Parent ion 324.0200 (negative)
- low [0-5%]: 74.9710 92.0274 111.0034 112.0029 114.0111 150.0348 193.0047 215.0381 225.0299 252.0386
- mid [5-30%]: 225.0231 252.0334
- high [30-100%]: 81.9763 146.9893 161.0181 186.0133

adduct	[M-H]-
candidate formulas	C12H9F2N5S2 (+1.6 ppm), C16H8ClN3O3 (+5.7 ppm), C6H18Cl2N5O2PS (-7.1 ppm), C14H7F4N3S (-7.4 ppm); 93 CHNOPSFCl formulas within 10 ppm
formula	C12H9F2N5S2
smiles	FC(F)c1nnc(NCc2csc(-c3ccccn3)n2)s1
instrument	Bruker timsTOF Pro 2
collision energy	60 eV
ccs	174.9
